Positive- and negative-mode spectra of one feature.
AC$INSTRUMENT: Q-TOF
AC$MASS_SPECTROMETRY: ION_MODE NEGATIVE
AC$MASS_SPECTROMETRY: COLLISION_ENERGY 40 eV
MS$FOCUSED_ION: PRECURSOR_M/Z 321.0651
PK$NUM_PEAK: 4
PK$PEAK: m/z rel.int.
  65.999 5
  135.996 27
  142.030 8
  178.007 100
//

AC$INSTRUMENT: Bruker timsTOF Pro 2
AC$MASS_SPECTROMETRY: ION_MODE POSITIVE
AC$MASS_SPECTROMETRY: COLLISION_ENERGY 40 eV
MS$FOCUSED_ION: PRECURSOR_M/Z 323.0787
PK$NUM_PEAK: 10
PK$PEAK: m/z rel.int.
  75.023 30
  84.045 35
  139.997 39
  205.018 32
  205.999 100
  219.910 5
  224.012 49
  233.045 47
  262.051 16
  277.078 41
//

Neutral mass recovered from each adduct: 322.0724 from 321.0651 as [M-H]-; 322.0714 from 323.0787 as [M+H]+.
{"formula": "C15H15ClN2O4", "fragments": "from the [M+H]+ precursor, 233.045 C12H10ClN2O+; 205.999 C10H5ClNO2+; 205.018 C10H6ClN2O+; 84.045 C4H6NO+; 75.023 C6H3+", "smiles": "c1(Cl)cccc(-c2cc(C(=O)NC(C(=O)O)C(C)C)no2)c1"}
